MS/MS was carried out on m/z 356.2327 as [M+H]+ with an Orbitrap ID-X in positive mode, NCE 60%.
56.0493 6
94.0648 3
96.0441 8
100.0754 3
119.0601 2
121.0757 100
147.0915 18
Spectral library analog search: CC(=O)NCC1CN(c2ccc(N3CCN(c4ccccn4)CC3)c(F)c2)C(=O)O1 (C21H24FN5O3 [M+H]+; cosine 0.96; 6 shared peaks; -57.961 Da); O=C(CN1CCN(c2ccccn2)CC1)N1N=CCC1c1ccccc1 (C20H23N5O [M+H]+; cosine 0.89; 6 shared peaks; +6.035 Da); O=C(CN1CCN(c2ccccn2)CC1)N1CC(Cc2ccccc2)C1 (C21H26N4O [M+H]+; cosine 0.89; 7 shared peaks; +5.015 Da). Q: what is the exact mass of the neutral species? 355.2260. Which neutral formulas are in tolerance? C18H33ClF3N (+0.2 ppm), C21H29N3O2 (-1.6 ppm), C12H31FN7O2P (-1.9 ppm); 15 CHNOPSFCl formulas within 5 ppm. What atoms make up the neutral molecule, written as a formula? C21H29N3O2. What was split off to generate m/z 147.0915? C12H19NO2. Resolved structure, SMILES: CCCc1ccc(OCC(O)CN2CCN(c3ccccn3)CC2)cc1.
